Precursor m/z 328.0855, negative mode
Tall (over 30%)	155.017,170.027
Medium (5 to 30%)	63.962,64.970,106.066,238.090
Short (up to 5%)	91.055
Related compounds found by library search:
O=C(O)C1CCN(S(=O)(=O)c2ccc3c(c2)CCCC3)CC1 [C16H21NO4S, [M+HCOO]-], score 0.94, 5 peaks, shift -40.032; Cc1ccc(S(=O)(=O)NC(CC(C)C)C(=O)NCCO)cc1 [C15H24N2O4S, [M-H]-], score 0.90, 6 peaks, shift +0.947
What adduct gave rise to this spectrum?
[M+HCOO]-
Formulas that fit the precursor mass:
C14H10FN5O (+1.3 ppm), C7H18N5O3PS (+1.8 ppm), C13H17NO4S (-1.9 ppm), C10H15F2NO6 (+2.0 ppm), C14H18FNS2 (+2.9 ppm); 11 CHNOPSFCl formulas within 5 ppm
State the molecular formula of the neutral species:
C13H17NO4S
Give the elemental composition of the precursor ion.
C14H18NO6S-
Functional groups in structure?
carboxylic acid; sulfonamide; benzene ring; piperidine
SMILES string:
c1cc(C)ccc1S(=O)(=O)N1CCCC(C(=O)O)C1
Instrument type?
Orbitrap ID-X
CE:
60% (normalized)
